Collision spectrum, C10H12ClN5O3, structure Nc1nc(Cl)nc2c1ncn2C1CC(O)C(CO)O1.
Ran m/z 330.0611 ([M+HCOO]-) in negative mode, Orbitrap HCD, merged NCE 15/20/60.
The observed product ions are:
S >30% at m/z 44.9977; 132.0307; 284.0545 [C10H11ClN5O3-].
M 5-30% at m/z 131.0230.
W <5% at m/z 66.0092; 168.0073.
